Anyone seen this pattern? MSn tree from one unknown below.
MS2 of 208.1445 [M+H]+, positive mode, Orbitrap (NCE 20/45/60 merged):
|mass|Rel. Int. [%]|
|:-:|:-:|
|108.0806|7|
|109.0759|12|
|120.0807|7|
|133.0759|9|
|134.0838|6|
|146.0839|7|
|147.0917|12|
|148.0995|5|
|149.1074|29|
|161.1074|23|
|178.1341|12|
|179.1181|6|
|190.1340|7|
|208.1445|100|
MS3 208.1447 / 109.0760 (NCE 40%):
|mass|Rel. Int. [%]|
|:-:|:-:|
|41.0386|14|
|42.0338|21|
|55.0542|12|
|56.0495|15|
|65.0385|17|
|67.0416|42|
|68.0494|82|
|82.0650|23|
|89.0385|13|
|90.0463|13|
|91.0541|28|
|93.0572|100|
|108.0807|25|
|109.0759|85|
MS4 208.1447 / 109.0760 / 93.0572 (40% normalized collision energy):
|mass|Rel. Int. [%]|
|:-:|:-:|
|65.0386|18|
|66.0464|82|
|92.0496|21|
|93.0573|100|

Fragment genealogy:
C11H18N3O+, minus C5H9NO gives C6H9N2+, minus H2N gives C6H7N+
Based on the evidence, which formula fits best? C11H17N3O
Write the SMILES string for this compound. Cn1cnc2c1CCNC21CCOCC1
